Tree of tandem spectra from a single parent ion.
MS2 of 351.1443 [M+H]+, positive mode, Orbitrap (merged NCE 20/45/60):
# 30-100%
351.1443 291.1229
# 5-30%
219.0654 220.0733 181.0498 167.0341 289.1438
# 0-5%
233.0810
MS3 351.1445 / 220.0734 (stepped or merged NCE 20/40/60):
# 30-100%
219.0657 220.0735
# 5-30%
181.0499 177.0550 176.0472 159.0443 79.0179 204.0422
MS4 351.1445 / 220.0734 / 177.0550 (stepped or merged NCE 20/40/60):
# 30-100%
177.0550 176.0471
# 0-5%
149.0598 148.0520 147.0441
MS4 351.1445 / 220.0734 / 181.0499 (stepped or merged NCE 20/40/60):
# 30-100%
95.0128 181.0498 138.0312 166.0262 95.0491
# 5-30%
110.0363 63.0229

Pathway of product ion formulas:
C18H23O7+, minus C6H11O3 gives C12H12O4+, minus C2H3O gives C10H9O3+
C18H23O7+, minus C6H11O3 gives C12H12O4+, minus C3H3 gives C9H9O4+
Which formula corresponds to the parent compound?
C18H22O7
Structure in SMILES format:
COc1cc(OC)c2c(=O)cc(CC(O)CCCCC(=O)O)oc2c1
